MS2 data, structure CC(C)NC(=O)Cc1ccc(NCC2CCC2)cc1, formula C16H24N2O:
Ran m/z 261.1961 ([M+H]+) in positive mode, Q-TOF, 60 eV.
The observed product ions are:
strong (>30%): 77.0390 [C6H5+] 106.0656 [C7H8N+]
medium (5-30%): 79.0546 [C6H7+]
weak (<5%): 89.0389 [C7H5+] 119.0734 [C8H9N+] 146.0967 [C10H12N+]
Ion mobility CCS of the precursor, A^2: 174.0
